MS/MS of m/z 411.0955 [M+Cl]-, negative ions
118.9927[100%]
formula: C19H21FN2O3S
groups: amide, sulfonamide, benzene ring, piperidine, aryl fluoride
smiles: O=C(NCc1ccccc1)C1CCN(S(=O)(=O)c2ccccc2F)CC1
instrument: Orbitrap ID-X
collision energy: NCE 60%
